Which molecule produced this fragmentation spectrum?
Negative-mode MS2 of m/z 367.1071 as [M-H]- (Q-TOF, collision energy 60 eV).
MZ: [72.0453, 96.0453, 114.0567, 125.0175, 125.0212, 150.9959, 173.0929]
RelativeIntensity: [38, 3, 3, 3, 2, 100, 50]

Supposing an [M-H]- ion, M works out to 367.1071 + 1.0073 = 368.1144 Da.
Accurate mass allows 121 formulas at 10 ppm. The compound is C17H21ClN2O5 (+1.3 ppm, 8 rings plus double bonds).
Breaking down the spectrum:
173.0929 C7H13N2O3-, loss of C10H7ClO2
150.9959 C8H4ClO-, loss of C9H16N2O4
125.0175 C7H6Cl-, loss of C10H14N2O5
114.0567 C5H8NO2-, loss of C12H12ClNO3
72.0453 C3H6NO-, loss of C14H14ClNO4
Matched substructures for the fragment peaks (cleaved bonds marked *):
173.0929 *N1CCOC(CN(*)CC(=O)O)C1
150.9959 *C(=O)Cc1cccc(Cl)c1
125.0175 *Cc1cccc(Cl)c1
Assigned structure C(C1CN(C(=O)Cc2cccc(Cl)c2)CCO1)N(CC(=O)O)C(C)=O; molecular formula C17H21ClN2O5.
